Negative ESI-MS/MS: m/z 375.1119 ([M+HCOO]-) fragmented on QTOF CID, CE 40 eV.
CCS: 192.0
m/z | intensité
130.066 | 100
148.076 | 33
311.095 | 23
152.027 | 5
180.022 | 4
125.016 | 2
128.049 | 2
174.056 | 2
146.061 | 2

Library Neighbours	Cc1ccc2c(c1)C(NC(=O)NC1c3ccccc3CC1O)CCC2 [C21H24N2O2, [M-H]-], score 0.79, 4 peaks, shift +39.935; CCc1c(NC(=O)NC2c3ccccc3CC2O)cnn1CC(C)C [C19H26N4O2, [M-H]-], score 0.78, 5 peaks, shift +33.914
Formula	C18H19ClN2O2
Fragments	311.095 C18H16ClN2O-; 180.022 C9H7ClNO-; 152.027 C8H7ClN-; 148.076 C9H10NO-; 130.066 C9H8N-
Smiles	Cc1cc(CNC(=O)NC2c3ccccc3CC2O)ccc1Cl
